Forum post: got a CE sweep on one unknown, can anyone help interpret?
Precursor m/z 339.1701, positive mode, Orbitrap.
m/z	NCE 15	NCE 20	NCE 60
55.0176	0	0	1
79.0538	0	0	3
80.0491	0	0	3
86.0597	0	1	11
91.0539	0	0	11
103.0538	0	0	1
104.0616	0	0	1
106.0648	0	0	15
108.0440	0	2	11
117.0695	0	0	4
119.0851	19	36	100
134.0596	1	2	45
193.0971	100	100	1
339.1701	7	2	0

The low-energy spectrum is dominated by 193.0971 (C10H13N2O2+), the high-energy spectrum by 119.0851 (C9H11+).
adduct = [M+H]+
formula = C20H22N2O3
smiles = CNC(=O)C1CN(C(=O)Cc2cc(C)ccc2C)c2ccccc2O1
